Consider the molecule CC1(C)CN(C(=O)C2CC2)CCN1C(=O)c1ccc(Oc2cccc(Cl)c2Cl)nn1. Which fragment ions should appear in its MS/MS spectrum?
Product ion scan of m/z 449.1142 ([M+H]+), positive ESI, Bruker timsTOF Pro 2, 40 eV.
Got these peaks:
+++ (> 30 %)	310.0155
++ (5–30 %)	166.1231, 265.9888, 266.9747, 363.0789, 381.0892
+ (≤ 5 %)	364.0732
CCS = 199.9
